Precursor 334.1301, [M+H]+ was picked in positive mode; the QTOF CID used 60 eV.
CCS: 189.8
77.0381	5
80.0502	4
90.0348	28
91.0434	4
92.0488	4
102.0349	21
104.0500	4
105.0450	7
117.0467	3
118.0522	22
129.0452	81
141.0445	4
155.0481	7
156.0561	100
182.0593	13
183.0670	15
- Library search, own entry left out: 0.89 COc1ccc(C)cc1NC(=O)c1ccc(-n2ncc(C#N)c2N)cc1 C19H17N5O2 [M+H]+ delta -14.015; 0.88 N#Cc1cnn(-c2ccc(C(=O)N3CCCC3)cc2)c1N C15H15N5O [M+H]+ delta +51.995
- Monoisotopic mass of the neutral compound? 333.1226
- Possible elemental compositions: C18H15N5O2 (+0.7 ppm), C10H25ClN3O5P (+2.4 ppm), C13H16ClN9 (+3.3 ppm), C15H21F2NO3S (+5.4 ppm); 55 CHNOPSFCl formulas within 10 ppm
- Give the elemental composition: C18H15N5O2
- Main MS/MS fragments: 183.0670 C10H7N4+, 182.0593 C12H8NO+, 156.0561 C9H6N3+, 102.0349 C7H4N+, 90.0348 C6H4N+
- Any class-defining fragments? 77.0381 = phenyl
- Detected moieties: amide, methoxy, nitrile, benzene ring, pyrazole
- Predicted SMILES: COc1ccccc1NC(=O)c1cccc(-n2ncc(C#N)c2N)c1
